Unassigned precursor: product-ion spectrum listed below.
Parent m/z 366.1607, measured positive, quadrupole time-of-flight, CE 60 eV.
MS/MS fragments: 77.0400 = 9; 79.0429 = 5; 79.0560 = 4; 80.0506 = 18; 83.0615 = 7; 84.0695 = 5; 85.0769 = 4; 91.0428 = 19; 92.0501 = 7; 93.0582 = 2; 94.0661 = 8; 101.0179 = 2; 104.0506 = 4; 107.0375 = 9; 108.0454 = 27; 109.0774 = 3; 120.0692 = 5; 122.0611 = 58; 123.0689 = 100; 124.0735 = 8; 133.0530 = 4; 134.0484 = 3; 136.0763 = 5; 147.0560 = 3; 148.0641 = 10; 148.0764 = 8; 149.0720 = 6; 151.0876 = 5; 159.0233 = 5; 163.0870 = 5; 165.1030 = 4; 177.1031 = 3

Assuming [M+H]+, what neutral mass results? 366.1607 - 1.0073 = 365.1534 Da.
Formula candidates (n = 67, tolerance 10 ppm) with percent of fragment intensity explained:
C13H24FN5O4S +0.3 ppm, 100%
C11H18F3N9O2 -0.4 ppm, 100%
C12H22F2N7O2P -1.8 ppm, 100%
C14H17F2N9O +2.8 ppm, 99%
C16H23N5O3S +3.5 ppm, 99%
Fragment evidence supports C16H23N5O3S and C11H18F3N9O2 equally; accepted formula C16H23N5O3S at +3.5 ppm with RDBE 8.
Annotated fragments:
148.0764 C9H10NO+, loss of C7H14N4O2S
122.0611 C7H8NO+, loss of C9H16N4O2S
108.0454 C6H6NO+, loss of C10H18N4O2S
94.0661 C6H8N+, loss of C10H16N4O3S
91.0428 C6H5N+, loss of C10H19N4O3S
80.0506 C5H6N+, loss of C11H18N4O3S
77.0400 C6H5+, loss of C10H19N5O3S
Rough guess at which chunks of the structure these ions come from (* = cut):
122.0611 *Cc1cccc(OC)n1
108.0454 *c1cccc(OC)n1
94.0661 *Cc1cccc(*)n1
91.0428 *Cc1cccc(*)n1
These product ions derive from N1(Cc2cccc(OC)n2)CCN(S(=O)(=O)c2cn(C)c(C)n2)CC1, molecular formula C16H23N5O3S.
